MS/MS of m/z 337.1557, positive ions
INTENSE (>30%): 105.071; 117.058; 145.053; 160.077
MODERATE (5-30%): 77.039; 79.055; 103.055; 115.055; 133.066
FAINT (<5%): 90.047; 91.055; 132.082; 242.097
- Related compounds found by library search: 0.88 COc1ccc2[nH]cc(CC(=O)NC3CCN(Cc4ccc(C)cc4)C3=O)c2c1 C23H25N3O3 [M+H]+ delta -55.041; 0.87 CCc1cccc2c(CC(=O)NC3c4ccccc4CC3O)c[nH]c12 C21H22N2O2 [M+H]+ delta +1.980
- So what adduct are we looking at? [M+H]+
- Formula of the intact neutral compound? C20H20N2O3
- Anything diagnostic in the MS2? 91.055 = benzyl/tropylium; 77.039 = phenyl
- Please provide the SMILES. COc1ccc2[nH]cc(CC(=O)NC3c4ccccc4CC3O)c2c1
- Instrument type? Bruker timsTOF Pro 2
- Which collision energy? 60 eV
